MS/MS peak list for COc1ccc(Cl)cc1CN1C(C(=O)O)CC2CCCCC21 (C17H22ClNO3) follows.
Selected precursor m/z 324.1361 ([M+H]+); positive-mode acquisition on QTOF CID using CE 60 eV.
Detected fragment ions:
S (above 30% of base peak):
125.0156 [C7H6Cl+]
M (5-30%):
89.0390 [C7H5+] 91.0546 [C7H7+] 99.0000 [C5H4Cl+]
W (below 5%):
127.0312 [C7H8Cl+] 155.0263 [C8H8ClO+]
Collision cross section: 170.9
